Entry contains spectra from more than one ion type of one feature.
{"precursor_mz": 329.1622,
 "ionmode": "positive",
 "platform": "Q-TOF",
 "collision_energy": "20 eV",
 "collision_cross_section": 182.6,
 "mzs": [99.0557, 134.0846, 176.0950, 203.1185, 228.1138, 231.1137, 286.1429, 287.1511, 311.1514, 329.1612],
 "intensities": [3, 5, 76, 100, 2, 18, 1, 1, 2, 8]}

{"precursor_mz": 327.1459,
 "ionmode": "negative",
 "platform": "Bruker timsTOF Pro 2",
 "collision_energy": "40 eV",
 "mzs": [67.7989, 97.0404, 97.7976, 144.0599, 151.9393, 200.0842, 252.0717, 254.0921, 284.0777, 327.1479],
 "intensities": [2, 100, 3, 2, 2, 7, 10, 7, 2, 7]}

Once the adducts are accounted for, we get 328.1549 from 329.1622 as [M+H]+, 328.1532 from 327.1459 as [M-H]-.
Q: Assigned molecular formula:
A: C17H20N4O3
Q: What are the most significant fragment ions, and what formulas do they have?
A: from the [M+H]+ precursor, 231.1137 C13H15N2O2+, 203.1185 C12H15N2O+, 176.0950 C10H12N2O+, 134.0846 C8H10N2+, 99.0557 C4H7N2O+
Q: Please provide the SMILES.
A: CC(=O)N1CCc2cc(NC(C)C(=O)Nc3cc(C)on3)ccc21
